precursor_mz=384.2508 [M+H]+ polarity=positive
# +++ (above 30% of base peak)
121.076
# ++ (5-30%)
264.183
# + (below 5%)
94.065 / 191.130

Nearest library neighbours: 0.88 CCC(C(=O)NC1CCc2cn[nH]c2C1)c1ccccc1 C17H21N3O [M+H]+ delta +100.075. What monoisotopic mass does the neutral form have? 383.2434. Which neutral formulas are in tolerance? C20H29N7O (+0.4 ppm), C25H31F2N (+2.8 ppm), C18H39FNO2PS (+3.2 ppm), C13H34N7O4P (+6.6 ppm), C15H35FN5O3P (-6.9 ppm); 36 CHNOPSFCl formulas within 10 ppm. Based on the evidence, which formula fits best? C20H29N7O. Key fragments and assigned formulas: 264.183 C13H22N5O+; 121.076 C7H9N2+. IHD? 10. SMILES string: Cc1nc(C(=O)N(C)C)nc(N2CCC(NCc3cnc4n3CCC4)C2)c1C. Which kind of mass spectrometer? Bruker timsTOF Pro 2. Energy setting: 40 eV. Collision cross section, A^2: 185.2.
